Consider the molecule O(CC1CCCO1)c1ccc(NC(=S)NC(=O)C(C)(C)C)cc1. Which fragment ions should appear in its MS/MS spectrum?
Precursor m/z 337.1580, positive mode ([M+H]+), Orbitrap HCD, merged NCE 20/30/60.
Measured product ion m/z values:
MZ rel_int
57.0696 44
84.0804 9
85.0645 7
102.0911 100
110.0597 4
194.1175 21
236.0741 4
337.1579 29
